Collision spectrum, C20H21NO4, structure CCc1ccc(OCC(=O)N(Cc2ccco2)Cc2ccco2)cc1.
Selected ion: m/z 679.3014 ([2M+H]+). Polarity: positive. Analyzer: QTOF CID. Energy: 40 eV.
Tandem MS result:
strong (>30%): 340.154 81.033 [C5H5O+]
medium (5-30%): 192.101 272.130 [C16H18NO3+] 230.120 [C14H16NO2+]
